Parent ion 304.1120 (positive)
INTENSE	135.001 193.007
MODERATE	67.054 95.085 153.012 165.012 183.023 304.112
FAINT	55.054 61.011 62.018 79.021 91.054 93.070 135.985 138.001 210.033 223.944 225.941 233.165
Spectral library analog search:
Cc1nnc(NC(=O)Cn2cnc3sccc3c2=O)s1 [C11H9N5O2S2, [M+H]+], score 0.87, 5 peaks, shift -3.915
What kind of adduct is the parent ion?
[M+H-H2O]+
Formula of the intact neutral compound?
C15H19N3O3S
Which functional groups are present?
amide, alcohol, thiophene, pyrimidine
Identify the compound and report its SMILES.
O=C(Cn1cnc2sccc2c1=O)NCC1(O)CCCCC1
Which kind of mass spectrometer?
Orbitrap ID-X
Which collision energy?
stepped or merged NCE 15/20/60
